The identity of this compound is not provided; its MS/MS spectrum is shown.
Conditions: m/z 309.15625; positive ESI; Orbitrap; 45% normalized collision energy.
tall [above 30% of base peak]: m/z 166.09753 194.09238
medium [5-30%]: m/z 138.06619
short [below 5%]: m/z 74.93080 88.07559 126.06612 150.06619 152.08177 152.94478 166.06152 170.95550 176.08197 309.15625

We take [M+H]+, so the intact neutral weighs 309.15625 - 1.0073 = 308.1490 Da.
At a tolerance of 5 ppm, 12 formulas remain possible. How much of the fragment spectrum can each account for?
C14H20N4O4 +1.7 ppm, 96%
C11H21FN4O5 -2.0 ppm, 2%
C12H22F2N4OS +2.4 ppm, 34%
C12H25N2O5P -3.7 ppm, 2%
Given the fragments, C14H20N4O4 is the most plausible formula (+1.7 ppm; RDBE 7).
Product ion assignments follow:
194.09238 C9H12N3O2+, loss of C5H9NO2
176.08197 C9H10N3O+, loss of C5H11NO3
166.09753 C8H12N3O+, loss of C6H9NO3
152.08177 C7H10N3O+, loss of C7H11NO3
138.06619 C6H8N3O+, loss of C8H13NO3
Possible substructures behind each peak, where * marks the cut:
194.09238 *C1CN(c2ncc(OC)cn2)CCO1
166.09753 *CCN(C*)c1ncc(OC)cn1
Structure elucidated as COc1cnc(N2CCOC(C(=O)N3CCOCC3)C2)nc1; its formula is C14H20N4O4.
